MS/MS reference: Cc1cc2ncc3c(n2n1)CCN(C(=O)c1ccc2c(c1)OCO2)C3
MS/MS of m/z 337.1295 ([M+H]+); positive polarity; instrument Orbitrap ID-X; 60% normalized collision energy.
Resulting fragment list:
**minor (up to 5%)** 80.049 92.049 [C6H6N+] 104.049 [C7H6N+] 121.028 [C7H5O2+] 139.039 145.076 [C9H9N2+] 172.087 [C10H10N3+]
**intermediate (5 to 30%)** 65.038 [C5H5+] 119.060 133.076
**dominant (over 30%)** 149.023 [C8H5O3+] 160.087 [C9H10N3+]
